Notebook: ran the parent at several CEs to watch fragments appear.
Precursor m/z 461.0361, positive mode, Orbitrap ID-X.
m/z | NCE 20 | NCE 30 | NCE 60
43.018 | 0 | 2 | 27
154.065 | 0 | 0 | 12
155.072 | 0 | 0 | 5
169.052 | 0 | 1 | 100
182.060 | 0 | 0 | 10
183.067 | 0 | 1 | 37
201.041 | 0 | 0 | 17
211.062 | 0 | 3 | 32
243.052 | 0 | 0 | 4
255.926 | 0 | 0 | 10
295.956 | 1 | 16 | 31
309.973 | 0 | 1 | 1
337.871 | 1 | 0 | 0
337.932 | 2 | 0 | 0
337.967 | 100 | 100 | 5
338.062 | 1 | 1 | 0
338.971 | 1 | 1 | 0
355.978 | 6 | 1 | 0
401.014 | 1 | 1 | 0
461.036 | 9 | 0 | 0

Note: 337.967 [C13H9INO2+] is the top peak at low CE, replaced by 169.052 [C11H7NO+] once the energy is high.
1. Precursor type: [M+H]+
2. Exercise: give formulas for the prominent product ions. 337.967 C13H9INO2+; 295.956 C11H7INO+; 255.926 C8H3INO+; 211.062 C13H9NO2+; 183.067 C12H9NO+; 169.052 C11H7NO+; 154.065 C11H8N+
3. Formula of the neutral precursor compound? C20H17IN2O3
4. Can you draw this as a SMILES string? c1cc(OC)ccc1N1C(=O)c2cc(I)ccc2NC1c1ccc(C)o1
